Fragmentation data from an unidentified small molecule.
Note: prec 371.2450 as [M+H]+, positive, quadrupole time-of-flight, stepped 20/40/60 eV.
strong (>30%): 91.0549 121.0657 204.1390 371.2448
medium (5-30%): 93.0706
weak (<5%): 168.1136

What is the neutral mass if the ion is [M+H]+? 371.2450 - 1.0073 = 370.2377 Da.
Elemental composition C21H30N4O2 (+2.3 ppm, RDBE 9), picked from 36 formulas within 10 ppm.
Explaining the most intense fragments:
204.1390 C13H18NO+, loss of C8H13N3O
121.0657 C8H9O+, loss of C13H22N4O
93.0706 C7H9+, loss of C14H22N4O2
91.0549 C7H7+, loss of C14H24N4O2; benzyl/tropylium
Likely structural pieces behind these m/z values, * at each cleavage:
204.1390 *C1CCCN(Cc2ccccc2OC)C1
121.0657 *Cc1ccccc1OC
93.0706 *Cc1ccccc1*
91.0549 *Cc1ccccc1*
We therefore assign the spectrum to COc1ccccc1CN1CCCC(n2ncc(N(C)C(C)C)cc2=O)C1, a compound of formula C21H30N4O2.
